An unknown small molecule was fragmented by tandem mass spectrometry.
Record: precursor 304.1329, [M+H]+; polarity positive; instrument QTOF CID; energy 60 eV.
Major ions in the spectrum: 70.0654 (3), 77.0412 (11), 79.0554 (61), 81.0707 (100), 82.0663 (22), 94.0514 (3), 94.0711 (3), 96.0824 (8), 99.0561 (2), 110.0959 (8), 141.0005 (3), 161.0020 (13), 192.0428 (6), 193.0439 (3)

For [M+H]+ the neutral molecule weighs 304.1329 - 1.0073 = 303.1256.
formula_candidates=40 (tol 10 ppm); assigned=C12H21N3O4S; error=+1.1 ppm; rdbe=4
Main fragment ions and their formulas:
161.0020 C4H5N2O3S+, loss of C8H17NO
110.0959 C7H12N+, loss of C5H10N2O4S
82.0663 C5H8N+, loss of C7H14N2O4S
81.0707 C6H9+, loss of C6H13N3O4S
79.0554 C6H7+, loss of C6H15N3O4S
Interpreted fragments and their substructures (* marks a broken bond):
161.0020 *S(=O)(=O)c1c(N)noc1C
110.0959 *C1CCC(N(*)C)CC1
81.0707 *C1CCC(*)CC1
79.0554 *C1CCC(*)CC1
Structure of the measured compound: 3-amino-N-(4-methoxycyclohexyl)-N,5-dimethyl-1,2-oxazole-4-sulfonamide, C12H21N3O4S, C1CC(N(C)S(=O)(=O)c2c(N)noc2C)CCC1OC.
